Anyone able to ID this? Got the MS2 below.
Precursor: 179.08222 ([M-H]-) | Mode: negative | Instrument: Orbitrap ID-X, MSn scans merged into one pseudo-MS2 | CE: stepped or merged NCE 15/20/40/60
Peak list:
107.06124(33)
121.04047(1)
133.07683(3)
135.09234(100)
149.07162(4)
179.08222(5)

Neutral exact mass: 180.0899
MolecularFormula: C9H12N2O2
Number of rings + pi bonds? 5
Functional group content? carboxylic acid, pyrazole
Which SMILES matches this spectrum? C1CCCc2c(CC(=O)O)n[nH]c21
Record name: 2-(4,5,6,7-tetrahydro-1H-indazol-3-yl)acetic acid
